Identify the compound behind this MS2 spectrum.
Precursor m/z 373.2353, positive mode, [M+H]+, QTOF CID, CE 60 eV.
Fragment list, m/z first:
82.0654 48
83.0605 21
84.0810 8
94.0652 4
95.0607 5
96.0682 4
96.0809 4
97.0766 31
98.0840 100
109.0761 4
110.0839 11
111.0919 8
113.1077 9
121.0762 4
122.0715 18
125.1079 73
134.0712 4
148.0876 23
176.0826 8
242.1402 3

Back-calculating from [M+H]+, 373.2353 - 1.0073 yields a neutral mass of 372.2280 Da.
Elemental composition C19H28N6O2 (+1.7 ppm, RDBE 9), picked from 42 formulas within 10 ppm.
Proposed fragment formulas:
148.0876 C8H10N3+, loss of C11H19N3O2
125.1079 C7H13N2+, loss of C12H16N4O2
122.0715 C6H8N3+, loss of C13H21N3O2
98.0840 C5H10N2+, loss of C14H19N4O2
97.0766 C5H9N2+, loss of C14H20N4O2
83.0605 C4H7N2+, loss of C15H22N4O2
82.0654 C5H8N+, loss of C14H21N5O2
Formula C19H28N6O2 - structure Cc1c(-c2cc(CN3CCN(C(C)C(=O)NC4CC4)CC3)on2)cnn1C.
